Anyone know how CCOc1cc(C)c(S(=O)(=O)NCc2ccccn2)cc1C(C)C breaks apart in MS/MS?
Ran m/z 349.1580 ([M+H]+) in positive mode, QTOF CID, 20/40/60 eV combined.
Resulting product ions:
strong (>30%): 149.0967 [C10H13O+] 171.0230 349.1588 [C18H25N2O3S+]
medium (5-30%): 91.0544 [C7H7+] 92.0500 [C6H6N+] 105.0701 [C8H9+] 121.1015 [C9H13+] 241.0902 [C12H17O3S+]
Ion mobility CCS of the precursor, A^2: 189.2
